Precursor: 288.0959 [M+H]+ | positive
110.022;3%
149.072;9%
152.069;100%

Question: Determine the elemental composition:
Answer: C12H12F3N3O2
Question: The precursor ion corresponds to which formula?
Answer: C12H13F3N3O2+
Question: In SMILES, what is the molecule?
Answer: FC(F)(F)CN(Cc1nc(-c2ccco2)no1)C1CC1
Question: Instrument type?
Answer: Bruker timsTOF Pro 2
Question: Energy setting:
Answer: 20 eV
Question: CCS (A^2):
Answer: 161.1
